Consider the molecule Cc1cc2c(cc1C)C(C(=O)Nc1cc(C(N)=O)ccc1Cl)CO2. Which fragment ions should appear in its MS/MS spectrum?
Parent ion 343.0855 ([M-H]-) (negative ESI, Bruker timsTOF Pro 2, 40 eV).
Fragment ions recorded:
90.036 (3)
147.081 (7)
161.061 (100)
169.017 (12)
CCS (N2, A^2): 184.0
